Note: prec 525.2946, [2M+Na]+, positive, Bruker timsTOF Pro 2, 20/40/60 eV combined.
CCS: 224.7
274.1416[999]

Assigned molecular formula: C14H21NO3. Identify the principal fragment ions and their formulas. 274.1416 C14H21NNaO3+.
